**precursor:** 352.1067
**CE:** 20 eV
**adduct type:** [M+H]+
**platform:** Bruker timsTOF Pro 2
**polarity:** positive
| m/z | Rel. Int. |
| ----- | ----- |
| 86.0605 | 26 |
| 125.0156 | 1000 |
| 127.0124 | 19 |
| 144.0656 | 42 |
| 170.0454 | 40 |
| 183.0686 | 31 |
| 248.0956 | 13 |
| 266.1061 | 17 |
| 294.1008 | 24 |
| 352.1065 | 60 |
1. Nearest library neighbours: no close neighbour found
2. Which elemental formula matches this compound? C16H18ClN3O4
3. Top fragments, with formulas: 144.0656 C6H10NO3+, 125.0156 C7H6Cl+
4. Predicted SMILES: Cc1noc(C2CC(O)CN2C(=O)COCc2ccccc2Cl)n1
